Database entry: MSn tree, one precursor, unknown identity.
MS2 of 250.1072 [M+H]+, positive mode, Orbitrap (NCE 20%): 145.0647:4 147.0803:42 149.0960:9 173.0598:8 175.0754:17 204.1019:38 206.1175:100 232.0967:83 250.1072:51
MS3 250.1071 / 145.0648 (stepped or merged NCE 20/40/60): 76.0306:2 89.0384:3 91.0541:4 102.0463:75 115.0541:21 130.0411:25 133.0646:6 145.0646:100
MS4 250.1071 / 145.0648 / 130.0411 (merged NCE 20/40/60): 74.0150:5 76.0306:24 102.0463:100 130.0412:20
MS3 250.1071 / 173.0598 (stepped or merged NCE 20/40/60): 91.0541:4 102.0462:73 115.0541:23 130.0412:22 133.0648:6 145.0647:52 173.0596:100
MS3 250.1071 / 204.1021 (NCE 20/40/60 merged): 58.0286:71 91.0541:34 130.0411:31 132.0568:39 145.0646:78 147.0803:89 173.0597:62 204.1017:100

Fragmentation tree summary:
C13H16NO4+, minus C3H7NO3 gives C10H9O+, minus CH3 gives C9H6O+
C13H16NO4+, minus C2H7NO2 gives C11H9O2+
C13H16NO4+, minus CH2O2 gives C12H14NO2+
{"formula": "C13H15NO4", "smiles": "COc1ccc(C2C(C(=O)O)CC(=O)N2C)cc1"}
